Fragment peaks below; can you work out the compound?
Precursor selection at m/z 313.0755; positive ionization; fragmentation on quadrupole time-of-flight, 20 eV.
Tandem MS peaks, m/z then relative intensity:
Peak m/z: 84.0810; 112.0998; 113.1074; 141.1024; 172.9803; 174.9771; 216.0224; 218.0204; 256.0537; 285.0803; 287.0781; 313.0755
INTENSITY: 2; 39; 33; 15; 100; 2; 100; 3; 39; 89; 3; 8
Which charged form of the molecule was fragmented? [M+H]+. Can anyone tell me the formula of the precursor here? C14H15ClFN2O3+. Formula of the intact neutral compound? C14H14ClFN2O3. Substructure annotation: amide, lactam, phenol, benzene ring, piperazine, aryl fluoride, aryl chloride. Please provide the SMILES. O=C(c1cc(F)c(O)c(Cl)c1)N1CCN(C2CC2)C(=O)C1.
